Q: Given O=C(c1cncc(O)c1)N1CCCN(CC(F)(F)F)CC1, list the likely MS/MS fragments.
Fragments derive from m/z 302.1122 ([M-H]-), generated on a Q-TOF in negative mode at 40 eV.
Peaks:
m/z 302.112 / 11 (C13H15F3N3O2-); 282.110 / 38; 272.087 / 24; 262.099 / 100 (C13H13FN3O2-); 242.096 / 49 (C13H12N3O2-); 232.111 / 67 (C12H14N3O2-); 218.097 / 7; 189.066 / 11 (C10H9N2O2-); 177.068 / 52 (C9H9N2O2-); 175.052 / 23 (C9H7N2O2-); 163.050 / 83 (C6H6F3N2-); 160.028 / 34 (C8H4N2O2-); 149.036 / 72 (C7H5N2O2-); 147.057 / 18 (C8H7N2O-); 122.026 / 11 (C6H4NO2-); 120.044 / 31 (C7H6NO-); 94.028 / 26; 93.022 / 30 (C5H3NO-)
